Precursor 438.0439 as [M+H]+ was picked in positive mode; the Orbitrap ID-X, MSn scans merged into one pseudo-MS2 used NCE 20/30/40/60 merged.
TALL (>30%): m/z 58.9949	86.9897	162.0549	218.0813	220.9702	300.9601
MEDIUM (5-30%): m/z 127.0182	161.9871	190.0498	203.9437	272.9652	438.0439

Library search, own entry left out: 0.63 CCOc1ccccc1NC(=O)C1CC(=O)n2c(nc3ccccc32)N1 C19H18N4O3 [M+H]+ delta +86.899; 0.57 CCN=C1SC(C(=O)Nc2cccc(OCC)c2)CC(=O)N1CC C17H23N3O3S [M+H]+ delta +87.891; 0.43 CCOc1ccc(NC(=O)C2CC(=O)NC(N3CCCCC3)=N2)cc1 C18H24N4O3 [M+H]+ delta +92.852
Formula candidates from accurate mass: C19H17Cl2N3O3S (-0.3 ppm), C16H13FN5O5PS (+1.6 ppm), C20H12ClF4N3S (-2.4 ppm), C16H15Cl2F6NO2 (-4.1 ppm); 159 CHNOPSFCl formulas within 5 ppm
Composition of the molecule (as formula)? C19H17Cl2N3O3S
What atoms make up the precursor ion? C19H18Cl2N3O3S+
Annotated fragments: 300.9601 C11H7Cl2N2O2S+; 220.9702 C7H7Cl2N2S+; 218.0813 C12H12NO3+
Loss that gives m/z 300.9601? C8H11NO
Number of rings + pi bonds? 12
SMILES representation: CCOc1ccc(NC(=O)C2CC(=O)N=C(Nc3ccc(Cl)c(Cl)c3)S2)cc1
